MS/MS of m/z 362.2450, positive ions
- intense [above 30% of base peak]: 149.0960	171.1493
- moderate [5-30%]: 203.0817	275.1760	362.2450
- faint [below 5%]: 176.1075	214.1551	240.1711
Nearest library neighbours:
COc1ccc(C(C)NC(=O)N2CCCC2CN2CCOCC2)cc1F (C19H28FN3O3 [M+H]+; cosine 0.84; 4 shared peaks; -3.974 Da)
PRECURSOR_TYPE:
[M+H]+
Assigned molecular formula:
C20H31N3O3
Assign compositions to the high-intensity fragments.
275.1760 C16H23N2O2+, 203.0817 C11H11N2O2+, 171.1493 C9H19N2O+, 149.0960 C10H13O+
What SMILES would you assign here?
COc1ccc(C)cc1C(C)NC(=O)N1CCN(C2CCOCC2)CC1
MS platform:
Orbitrap ID-X
Collision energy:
20% (normalized)
